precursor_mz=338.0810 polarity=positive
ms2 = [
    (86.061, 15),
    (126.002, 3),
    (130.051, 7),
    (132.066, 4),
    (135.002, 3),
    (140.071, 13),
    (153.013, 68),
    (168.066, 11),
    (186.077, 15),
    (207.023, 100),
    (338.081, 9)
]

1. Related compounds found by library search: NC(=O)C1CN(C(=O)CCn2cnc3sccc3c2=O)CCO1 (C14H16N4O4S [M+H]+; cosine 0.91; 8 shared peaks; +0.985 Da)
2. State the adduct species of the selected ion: [M+H]+
3. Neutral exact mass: 337.0732
4. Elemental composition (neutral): C14H15N3O5S
5. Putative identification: 4-(3-{4-oxo-3H,4H-thieno[2,3-d]pyrimidin-3-yl}propanoyl)morpholine-3-carboxylic acid
6. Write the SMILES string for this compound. O=C(O)C1COCCN1C(=O)CCn1cnc2sccc2c1=O
7. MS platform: Bruker timsTOF Pro 2
8. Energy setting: 20/40/60 eV combined
9. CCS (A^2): 172.8
